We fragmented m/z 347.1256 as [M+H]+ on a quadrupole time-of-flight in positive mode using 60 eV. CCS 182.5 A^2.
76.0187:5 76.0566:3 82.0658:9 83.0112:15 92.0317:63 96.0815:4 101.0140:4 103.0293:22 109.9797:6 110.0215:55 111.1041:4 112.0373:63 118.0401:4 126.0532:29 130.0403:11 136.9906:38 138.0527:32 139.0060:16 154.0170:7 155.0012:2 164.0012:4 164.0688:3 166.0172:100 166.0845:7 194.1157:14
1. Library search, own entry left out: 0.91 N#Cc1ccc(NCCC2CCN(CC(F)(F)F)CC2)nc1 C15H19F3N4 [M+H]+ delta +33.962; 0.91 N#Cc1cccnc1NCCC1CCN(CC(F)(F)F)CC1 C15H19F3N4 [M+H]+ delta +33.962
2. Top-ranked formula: C15H18ClF3N4
3. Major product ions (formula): 166.0172 C7H5ClN3+; 138.0527 C5H7F3N+; 136.9906 C6H2ClN2+; 126.0532 C4H7F3N+; 112.0373 C3H5F3N+; 110.0215 C3H3F3N+; 103.0293 C6H3N2+; 92.0317 C3H4F2N+
4. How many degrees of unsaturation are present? 7
5. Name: 5-chloro-6-({2-[1-(2,2,2-trifluoroethyl)piperidin-4-yl]ethyl}amino)pyridine-3-carbonitrile
6. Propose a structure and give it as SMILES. N#Cc1cnc(NCCC2CCN(CC(F)(F)F)CC2)c(Cl)c1
